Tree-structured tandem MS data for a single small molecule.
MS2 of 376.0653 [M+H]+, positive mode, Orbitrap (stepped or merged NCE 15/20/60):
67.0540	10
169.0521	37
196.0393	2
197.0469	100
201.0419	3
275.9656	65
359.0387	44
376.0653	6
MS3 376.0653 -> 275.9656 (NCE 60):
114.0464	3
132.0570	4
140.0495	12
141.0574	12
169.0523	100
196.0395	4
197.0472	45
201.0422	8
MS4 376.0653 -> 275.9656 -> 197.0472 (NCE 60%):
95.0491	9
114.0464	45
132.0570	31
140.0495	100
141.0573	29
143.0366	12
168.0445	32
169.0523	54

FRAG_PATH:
C17H19BrN3O2+ -(C5H12N2)-> C12H7BrNO2+ -(Br)-> C12H7NO2+
Identify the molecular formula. C17H18BrN3O2. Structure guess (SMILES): NC(CNC(=O)c1cccnc1Oc1ccc(Br)cc1)C1CC1.
